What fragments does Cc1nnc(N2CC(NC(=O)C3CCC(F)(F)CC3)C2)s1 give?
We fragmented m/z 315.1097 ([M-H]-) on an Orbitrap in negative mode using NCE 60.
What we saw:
{"peaks": [[41.0140, 5], [41.9980, 26], [57.9751, 100], [67.0295, 34], [71.9906, 5], [72.9860, 5], [82.0404, 6], [96.0562, 6], [99.0016, 62], [114.0125, 11], [140.0280, 17], [148.0759, 5], [168.0822, 10], [169.0541, 5], [192.0930, 6], [222.1044, 6]]}
